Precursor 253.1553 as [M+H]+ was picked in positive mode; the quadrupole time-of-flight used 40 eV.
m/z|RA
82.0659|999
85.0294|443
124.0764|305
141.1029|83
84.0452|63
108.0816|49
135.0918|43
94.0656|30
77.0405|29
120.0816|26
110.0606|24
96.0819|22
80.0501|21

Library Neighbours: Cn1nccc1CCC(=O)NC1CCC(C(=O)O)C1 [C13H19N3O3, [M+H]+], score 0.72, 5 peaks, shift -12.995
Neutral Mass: 252.1474
Formula: C13H20N2O3
Smiles: C(=O)(NCCc1c(C)noc1C)C1CC1OCC
